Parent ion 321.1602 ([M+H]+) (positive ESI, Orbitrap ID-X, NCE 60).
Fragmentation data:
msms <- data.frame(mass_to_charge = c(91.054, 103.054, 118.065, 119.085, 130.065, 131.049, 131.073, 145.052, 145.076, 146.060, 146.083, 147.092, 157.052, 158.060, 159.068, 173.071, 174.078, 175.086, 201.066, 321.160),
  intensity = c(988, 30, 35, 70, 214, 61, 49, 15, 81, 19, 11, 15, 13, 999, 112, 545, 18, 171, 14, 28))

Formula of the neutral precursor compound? C20H20N2O2. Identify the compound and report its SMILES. CCC(C(=O)NCc1ccc(-c2ccoc2)nc1)c1ccccc1.
